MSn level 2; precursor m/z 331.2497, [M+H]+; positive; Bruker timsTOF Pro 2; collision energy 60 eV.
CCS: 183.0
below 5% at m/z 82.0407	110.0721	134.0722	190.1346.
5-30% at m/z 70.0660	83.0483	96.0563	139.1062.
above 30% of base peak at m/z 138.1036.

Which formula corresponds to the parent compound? C19H30N4O. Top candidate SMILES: CC(C)(CC(=O)N1CCCC1c1nnc2n1CCCCC2)C1CC1. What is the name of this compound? 3-cyclopropyl-3-methyl-1-(2-{5H,6H,7H,8H,9H-[1,2,4]triazolo[4,3-a]azepin-3-yl}pyrrolidin-1-yl)butan-1-one.
